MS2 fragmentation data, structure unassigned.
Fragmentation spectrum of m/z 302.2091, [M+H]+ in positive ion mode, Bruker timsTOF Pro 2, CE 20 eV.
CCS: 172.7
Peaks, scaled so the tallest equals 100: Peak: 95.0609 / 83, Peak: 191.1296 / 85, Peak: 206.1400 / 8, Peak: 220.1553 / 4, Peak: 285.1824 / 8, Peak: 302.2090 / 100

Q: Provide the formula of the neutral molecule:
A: C15H23N7
Q: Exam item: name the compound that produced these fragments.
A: N-methyl-6-[2-({[(1-methyl-1H-pyrazol-4-yl)methyl]amino}methyl)pyrrolidin-1-yl]pyrimidin-4-amine
Q: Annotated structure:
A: C(NCC1CCCN1c1cc(NC)ncn1)c1cnn(C)c1
